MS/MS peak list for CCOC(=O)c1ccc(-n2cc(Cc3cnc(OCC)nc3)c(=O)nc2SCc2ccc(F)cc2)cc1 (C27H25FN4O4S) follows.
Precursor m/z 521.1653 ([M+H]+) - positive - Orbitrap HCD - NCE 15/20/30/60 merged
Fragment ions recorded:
# Intense
109.045
# Moderate
161.035 189.066 521.166
# Faint
83.029
